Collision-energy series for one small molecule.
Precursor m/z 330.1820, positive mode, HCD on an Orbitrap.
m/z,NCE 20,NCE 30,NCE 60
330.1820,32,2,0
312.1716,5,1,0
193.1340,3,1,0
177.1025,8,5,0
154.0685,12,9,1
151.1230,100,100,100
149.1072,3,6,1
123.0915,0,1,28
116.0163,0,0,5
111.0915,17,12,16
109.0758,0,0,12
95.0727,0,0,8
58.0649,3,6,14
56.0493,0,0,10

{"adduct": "[M+H]+", "fragments": "151.1230 C9H15N2+; 123.0915 C7H11N2+; 111.0915 C6H11N2+; 109.0758 C6H9N2+; 58.0649 C3H8N+; 56.0493 C3H6N+", "formula": "C18H23N3O3", "smiles": "CCC(NC(=O)Cc1cccc(C(=O)O)c1)c1c(C)nn(C)c1C"}
